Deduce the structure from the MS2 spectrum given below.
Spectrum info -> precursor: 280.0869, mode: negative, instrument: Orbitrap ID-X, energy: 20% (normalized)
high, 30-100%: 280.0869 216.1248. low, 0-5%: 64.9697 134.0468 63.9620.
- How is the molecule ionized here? [M-H]-
- Molecular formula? C11H15N5O2S
- Deduced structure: O=S1(=O)CCC(CNc2ncnc3[nH]ncc23)CC1
